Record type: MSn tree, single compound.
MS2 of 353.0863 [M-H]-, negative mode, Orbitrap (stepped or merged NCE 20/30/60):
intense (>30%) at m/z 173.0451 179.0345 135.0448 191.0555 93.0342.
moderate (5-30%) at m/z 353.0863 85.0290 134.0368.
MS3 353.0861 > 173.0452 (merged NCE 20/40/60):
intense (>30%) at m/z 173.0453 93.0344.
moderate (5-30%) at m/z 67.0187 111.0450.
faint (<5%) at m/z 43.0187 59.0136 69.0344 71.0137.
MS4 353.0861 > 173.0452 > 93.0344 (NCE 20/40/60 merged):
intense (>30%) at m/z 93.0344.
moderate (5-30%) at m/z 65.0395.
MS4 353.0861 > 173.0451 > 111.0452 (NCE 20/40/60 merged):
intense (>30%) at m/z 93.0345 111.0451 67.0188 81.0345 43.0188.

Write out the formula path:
C16H17O9- -(C9H8O4)-> C7H9O5- -(CH4O4)-> C6H5O-
C16H17O9- -(C9H8O4)-> C7H9O5- -(CH2O3)-> C6H7O2-
{"formula": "C16H18O9", "class": "Organooxygen compounds / Alcohols and polyols", "name": "Cryptochlorogenic acid", "smiles": "OC1CC(O)(C(=O)O)CC(O)C1OC(=O)C=Cc1ccc(O)c(O)c1"}
